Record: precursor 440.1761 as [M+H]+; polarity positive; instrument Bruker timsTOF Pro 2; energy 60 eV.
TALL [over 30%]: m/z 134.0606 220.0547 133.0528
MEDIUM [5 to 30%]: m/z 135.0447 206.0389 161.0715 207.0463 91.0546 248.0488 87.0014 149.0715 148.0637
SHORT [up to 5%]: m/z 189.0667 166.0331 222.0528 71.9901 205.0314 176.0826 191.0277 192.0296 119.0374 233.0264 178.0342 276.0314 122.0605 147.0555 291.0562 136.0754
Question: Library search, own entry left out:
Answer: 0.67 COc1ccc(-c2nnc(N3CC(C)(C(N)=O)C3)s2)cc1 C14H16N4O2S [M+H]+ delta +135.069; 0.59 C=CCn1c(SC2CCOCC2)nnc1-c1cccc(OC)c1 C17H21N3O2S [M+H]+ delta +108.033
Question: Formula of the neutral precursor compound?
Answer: C22H25N5O3S
Question: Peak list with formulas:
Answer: 220.0547 C10H10N3OS+, 206.0389 C9H8N3OS+, 134.0606 C8H8NO+
Question: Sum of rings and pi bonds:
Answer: 13
Question: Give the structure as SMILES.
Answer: COc1ccc(-c2nnc(SCC(=O)NC(=O)NCc3ccccc3)n2C(C)C)cc1
